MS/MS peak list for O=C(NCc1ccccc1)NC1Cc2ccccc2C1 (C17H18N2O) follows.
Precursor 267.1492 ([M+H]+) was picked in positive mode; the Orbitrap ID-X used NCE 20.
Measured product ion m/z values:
High (>30%): m/z 267.1495 117.0699 91.0543 134.0965
Mid (5-30%): m/z 151.0867 108.0808
Low (<5%): m/z 73.0396
